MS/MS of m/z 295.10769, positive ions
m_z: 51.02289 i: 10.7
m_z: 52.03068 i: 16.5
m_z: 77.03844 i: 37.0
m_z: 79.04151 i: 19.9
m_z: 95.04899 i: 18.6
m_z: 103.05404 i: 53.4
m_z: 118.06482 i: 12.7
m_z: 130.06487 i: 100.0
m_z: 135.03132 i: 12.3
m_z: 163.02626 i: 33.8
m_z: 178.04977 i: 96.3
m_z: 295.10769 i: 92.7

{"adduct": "[M+H]+", "formula": "C17H14N2O3", "fragments": "178.04977 C9H8NO3+, 163.02626 C8H5NO3+, 135.03132 C7H5NO2+, 130.06487 C9H8N+, 118.06482 C8H8N+, 103.05404 C8H7+, 95.04899 C6H7O+, 77.03844 C6H5+", "smiles": "COc1cc2c(cc1O)N=CC1Cc3ccccc3N1C2=O", "instrument": "Orbitrap ID-X, MSn scans merged into one pseudo-MS2", "collision_energy": "NCE 20/40/45/60 merged"}
